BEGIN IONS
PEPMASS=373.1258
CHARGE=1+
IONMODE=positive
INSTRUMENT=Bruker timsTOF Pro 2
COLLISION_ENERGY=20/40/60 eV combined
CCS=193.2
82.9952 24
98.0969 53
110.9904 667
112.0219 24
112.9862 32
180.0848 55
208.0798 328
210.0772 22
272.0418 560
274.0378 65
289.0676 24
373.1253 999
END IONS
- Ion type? [M+H]+
- Possible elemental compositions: C18H19F3O5 (+0.2 ppm), C16H24N2O4S2 (+2.1 ppm), C19H23F3S2 (-2.2 ppm), C11H25ClN6O2S2 (+4.4 ppm), C19H17F5O2 (+9.8 ppm); 127 CHNOPSFCl formulas within 10 ppm
- Formula: C16H24N2O4S2
- Label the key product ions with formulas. 272.0418 C11H14NO3S2+; 110.9904 C5H3OS+; 98.0969 C6H12N+
- Which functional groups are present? amide, sulfonamide, piperidine, thiophene
- Molecular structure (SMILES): CC1(CNC(=O)c2ccc(S(=O)(=O)N3CCC(C)CC3)s2)COC1
